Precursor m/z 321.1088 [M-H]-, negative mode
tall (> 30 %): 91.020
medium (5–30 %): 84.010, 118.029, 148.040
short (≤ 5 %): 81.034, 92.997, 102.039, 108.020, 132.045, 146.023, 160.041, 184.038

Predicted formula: C15H18N2O6
Precursor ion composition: C15H17N2O6-
What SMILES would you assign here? CN(CC(=O)O)C1CN(C(=O)c2cccc3c2OCO3)CC1O
Instrument: Bruker timsTOF Pro 2
CE: 60 eV
Collision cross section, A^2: 180.6
